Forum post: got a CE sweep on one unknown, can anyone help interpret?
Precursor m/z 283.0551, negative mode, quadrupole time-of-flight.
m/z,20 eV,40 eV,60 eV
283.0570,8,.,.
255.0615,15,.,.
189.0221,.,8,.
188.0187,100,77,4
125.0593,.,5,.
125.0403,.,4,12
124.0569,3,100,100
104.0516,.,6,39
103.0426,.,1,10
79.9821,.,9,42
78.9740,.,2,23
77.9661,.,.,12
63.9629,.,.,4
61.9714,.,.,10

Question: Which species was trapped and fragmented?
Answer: [M-H]-
Question: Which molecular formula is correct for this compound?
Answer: C12H13FN2O3S
Question: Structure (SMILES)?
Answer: n1cc(CCNS(=O)(=O)c2cc(C)cc(F)c2)co1
